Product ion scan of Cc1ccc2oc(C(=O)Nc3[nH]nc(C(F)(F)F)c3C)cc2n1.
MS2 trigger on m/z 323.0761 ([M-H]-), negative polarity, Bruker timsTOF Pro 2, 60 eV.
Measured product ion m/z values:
[114.015,15] <C5H2F2N->
[132.046,27]
[142.011,23]
[150.011,3] <C6HFN3O->
[154.023,3] <C6H2F2N3->
[170.017,93] <C6H2F2N3O->
[190.024,100] <C6H3F3N3O->
Collision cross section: 171.3
